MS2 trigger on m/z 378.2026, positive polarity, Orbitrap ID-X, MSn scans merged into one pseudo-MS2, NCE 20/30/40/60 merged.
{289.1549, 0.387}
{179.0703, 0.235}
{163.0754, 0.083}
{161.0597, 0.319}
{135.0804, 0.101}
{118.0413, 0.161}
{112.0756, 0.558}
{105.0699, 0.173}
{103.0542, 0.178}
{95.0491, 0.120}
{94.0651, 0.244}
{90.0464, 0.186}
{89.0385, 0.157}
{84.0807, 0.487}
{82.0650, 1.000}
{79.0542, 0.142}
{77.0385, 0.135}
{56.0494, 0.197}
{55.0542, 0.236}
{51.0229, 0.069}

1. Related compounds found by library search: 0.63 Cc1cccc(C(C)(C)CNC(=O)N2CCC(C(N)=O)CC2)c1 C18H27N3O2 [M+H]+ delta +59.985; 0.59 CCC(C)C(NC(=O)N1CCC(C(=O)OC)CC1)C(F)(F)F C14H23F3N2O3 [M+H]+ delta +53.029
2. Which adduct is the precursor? [M+H]+
3. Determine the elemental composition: C19H27N3O5
4. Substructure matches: carboxylic acid, amide, methoxy, urea, benzene ring, piperidine
5. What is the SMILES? COc1cc(C(=O)O)ccc1CCNC(=O)C1CCN(C(=O)N(C)C)CC1
